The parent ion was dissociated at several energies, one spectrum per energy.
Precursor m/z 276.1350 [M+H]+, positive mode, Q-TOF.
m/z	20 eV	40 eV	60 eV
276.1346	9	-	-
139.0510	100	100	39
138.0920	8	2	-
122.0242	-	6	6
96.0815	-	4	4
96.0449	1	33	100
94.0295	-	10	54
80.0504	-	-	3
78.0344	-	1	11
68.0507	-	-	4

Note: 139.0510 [C6H7N2O2+] is the top peak at low CE, replaced by 96.0449 [C5H6NO+] once the energy is high.
FRAGMENTS: 139.0510 C6H7N2O2+, 96.0449 C5H6NO+, 94.0295 C5H4NO+, 78.0344 C5H4N+
FORMULA: C14H17N3O3
SMILES: Cc1noc(C)c1C(C)(C)NC(=O)c1cncc(O)c1
